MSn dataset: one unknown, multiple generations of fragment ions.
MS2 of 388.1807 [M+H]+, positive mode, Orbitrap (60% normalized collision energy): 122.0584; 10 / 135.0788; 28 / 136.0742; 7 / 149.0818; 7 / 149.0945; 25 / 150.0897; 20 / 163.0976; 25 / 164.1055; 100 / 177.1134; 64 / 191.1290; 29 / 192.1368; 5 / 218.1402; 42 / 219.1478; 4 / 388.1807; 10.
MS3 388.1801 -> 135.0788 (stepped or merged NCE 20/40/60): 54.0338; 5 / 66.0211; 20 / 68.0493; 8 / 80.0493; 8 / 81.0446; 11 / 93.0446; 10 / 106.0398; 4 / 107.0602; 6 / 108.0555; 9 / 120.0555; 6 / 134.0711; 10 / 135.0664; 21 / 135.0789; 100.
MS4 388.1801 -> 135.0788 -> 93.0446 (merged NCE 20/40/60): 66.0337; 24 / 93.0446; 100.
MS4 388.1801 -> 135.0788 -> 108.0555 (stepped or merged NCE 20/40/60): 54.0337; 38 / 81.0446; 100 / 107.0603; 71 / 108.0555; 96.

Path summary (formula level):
C19H26N5O2S+ -(C12H17N2O2S)-> C7H9N3+ -(C2H4N)-> C5H5N2+
C19H26N5O2S+ -(C12H17N2O2S)-> C7H9N3+ -(C2H3)-> C5H6N3+
Anyone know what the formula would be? C19H25N5O2S
Connectivity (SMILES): N1(C2=CC3=NC(C)CN3C=N2)CCN(S(=O)(=O)c2ccc(C)c(C)c2)CC1
Any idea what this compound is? 1-(3,4-DIMETHYLBENZENESULFONYL)-4-{2-METHYL-2H,3H-IMIDAZO[1,2-C]PYRIMIDIN-7-YL}PIPERAZINE
